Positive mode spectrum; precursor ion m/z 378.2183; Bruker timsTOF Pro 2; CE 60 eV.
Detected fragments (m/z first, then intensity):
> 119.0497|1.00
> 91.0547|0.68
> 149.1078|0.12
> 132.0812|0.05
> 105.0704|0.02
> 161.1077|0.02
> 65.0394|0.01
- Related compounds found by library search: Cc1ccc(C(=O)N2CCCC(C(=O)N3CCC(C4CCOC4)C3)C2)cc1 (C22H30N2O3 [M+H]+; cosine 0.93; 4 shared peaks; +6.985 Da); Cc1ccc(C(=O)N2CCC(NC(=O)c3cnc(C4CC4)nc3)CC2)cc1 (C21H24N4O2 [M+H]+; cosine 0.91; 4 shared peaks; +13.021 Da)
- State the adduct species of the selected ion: [M+H]+
- Mass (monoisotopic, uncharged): 377.2103
- Which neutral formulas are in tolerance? C16H32F4NO2P (+0.9 ppm), C23H27N3O2 (+1.8 ppm), C15H28F5N3O2 (+2.3 ppm), C18H33FNO4P (-5.6 ppm); 43 CHNOPSFCl formulas within 10 ppm
- Which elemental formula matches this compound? C23H27N3O2
- Deduce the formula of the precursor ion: C23H28N3O2+
- Peak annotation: 149.1078 C9H13N2+; 119.0497 C8H7O+; 91.0547 C7H7+
- Deduced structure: Cc1ccc(C(=O)N2CCCC(C(=O)Nc3cc4c(cn3)CCCC4)C2)cc1
- Name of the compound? 1-(4-methylbenzoyl)-N-(5,6,7,8-tetrahydroisoquinolin-3-yl)piperidine-3-carboxamide
